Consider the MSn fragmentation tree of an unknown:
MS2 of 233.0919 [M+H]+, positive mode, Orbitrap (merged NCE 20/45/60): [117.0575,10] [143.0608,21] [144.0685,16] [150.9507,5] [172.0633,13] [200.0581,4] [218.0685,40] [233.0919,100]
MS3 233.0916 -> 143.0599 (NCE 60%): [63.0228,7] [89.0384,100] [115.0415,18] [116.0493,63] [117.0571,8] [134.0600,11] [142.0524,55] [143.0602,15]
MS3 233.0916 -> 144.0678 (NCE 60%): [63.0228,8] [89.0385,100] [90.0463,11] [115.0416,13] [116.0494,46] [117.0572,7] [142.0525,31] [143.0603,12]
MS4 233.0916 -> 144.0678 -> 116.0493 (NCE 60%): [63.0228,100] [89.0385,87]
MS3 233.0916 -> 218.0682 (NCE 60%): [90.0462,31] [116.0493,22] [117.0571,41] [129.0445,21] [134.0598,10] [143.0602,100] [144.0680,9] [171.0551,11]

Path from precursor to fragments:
C12H13N2O3+ -(C3H6O3)-> C9H7N2+
C12H13N2O3+ -(C3H5O3)-> C9H8N2+ -(CH2N)-> C8H6N+
C12H13N2O3+ -(CH3)-> C11H10N2O3+
formula: C12H12N2O3
smiles: O=C(O)c1ccc2c(c1)NC(=O)C1CCCN21
